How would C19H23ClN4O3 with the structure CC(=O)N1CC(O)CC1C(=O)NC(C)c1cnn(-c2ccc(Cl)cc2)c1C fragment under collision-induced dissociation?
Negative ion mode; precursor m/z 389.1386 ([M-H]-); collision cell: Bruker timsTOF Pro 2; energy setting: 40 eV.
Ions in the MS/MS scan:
{"moz": [94.0281, 111.0571, 127.0508, 129.0674, 171.0753, 217.0538, 217.0604], "rel_int": [3, 17, 14, 100, 5, 11, 3], "assignment": ["", "C5H7N2O-", "C5H7N2O2-", "C5H9N2O2-", "", "C12H10ClN2-", ""]}
CCS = 198.0
